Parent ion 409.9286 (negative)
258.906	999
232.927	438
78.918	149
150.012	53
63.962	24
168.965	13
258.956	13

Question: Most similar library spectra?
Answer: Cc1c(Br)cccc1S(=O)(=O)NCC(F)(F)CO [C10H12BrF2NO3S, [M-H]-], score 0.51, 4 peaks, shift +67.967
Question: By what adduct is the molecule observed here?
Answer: [M-H]-
Question: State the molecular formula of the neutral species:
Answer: C14H10BrN3O3S2
Question: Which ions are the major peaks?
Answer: 258.906 C8H4BrO3S-, 232.927 C7H6BrO2S-, 78.918 Br-
Question: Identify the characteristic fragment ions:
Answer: 78.918 = bromide
Question: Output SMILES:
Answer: c1cc(Br)ccc1S(=O)(=O)CC(=O)Nc1cccc2nsnc12
Question: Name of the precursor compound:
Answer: N-(2,1,3-benzothiadiazol-4-yl)-2-[(4-bromophenyl)sulfonyl]acetamide
Question: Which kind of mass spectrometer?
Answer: Orbitrap ID-X
Question: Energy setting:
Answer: NCE 30
